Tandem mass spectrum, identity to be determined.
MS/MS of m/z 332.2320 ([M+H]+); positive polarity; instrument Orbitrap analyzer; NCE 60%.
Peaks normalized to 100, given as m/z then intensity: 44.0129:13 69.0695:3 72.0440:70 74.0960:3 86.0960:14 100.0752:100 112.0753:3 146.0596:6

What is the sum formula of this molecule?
C19H29N3O2
Resolved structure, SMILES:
CCN(CC)C(=O)NC(Cc1ccccc1)C(=O)N1CCCCC1
